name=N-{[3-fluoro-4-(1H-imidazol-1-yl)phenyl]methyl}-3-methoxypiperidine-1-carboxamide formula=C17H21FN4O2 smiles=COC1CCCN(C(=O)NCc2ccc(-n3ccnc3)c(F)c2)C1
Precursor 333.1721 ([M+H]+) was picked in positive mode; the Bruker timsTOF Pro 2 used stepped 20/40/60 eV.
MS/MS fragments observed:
"mz","relative abundance"
"148.056","8"
"156.068","2"
"162.059","2"
"175.067","3"
"176.075","32"
"218.073","100"
"333.173","53"
Ion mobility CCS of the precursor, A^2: 188.1
